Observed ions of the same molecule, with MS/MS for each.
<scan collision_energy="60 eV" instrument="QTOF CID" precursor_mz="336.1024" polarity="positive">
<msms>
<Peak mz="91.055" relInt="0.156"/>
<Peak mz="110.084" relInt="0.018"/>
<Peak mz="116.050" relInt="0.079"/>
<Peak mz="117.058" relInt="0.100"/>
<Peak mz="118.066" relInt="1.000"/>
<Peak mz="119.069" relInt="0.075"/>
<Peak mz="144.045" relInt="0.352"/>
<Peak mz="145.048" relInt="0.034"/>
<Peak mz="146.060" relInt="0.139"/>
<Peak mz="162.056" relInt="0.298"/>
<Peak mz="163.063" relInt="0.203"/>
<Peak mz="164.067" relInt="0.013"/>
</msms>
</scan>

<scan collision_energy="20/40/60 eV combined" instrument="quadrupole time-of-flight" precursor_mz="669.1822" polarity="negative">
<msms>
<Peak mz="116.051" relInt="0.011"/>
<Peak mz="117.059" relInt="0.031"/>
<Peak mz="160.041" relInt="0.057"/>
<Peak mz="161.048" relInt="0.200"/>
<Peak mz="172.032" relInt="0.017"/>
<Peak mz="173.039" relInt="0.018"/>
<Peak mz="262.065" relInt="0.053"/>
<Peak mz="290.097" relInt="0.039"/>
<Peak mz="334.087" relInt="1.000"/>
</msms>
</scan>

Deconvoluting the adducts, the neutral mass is 335.0951 from 336.1024 as [M+H]+, 335.0947 from 669.1822 as [2M-H]-.
1. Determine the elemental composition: C15H17N3O4S
2. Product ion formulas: from the [M+H]+ precursor, 163.063 C9H9NO2+; 162.056 C9H8NO2+; 144.045 C9H6NO+; 118.066 C8H8N+; 91.055 C7H7+
3. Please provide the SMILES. CCn1cc(S(=O)(=O)N2CCc3cc(C(=O)O)ccc32)nc1C
4. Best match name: 1-[(1-ethyl-2-methyl-1H-imidazol-4-yl)sulfonyl]-2,3-dihydro-1H-indole-5-carboxylic acid
